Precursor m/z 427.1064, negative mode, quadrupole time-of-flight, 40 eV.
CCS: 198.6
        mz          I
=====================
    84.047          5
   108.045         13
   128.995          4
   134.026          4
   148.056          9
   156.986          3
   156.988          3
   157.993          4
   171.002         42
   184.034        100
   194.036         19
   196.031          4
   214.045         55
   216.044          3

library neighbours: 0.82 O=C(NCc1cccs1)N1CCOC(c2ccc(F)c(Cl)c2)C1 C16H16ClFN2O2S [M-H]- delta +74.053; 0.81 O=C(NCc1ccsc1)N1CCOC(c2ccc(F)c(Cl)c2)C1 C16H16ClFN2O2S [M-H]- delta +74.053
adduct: [M+HCOO]-
neutral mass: 382.1096
candidate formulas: C12H12F6N8 (-1.9 ppm), C18H20ClFN2O4 (-3.6 ppm), C22H14N4O3 (+4.2 ppm), C8H16F5N8O2P (+7.3 ppm), C9H18F4N6O4S (+9.3 ppm); 151 CHNOPSFCl formulas within 10 ppm
formula: C18H20ClFN2O4
smiles: COCC(NC(=O)N1CCOC(c2ccc(F)c(Cl)c2)C1)c1ccco1
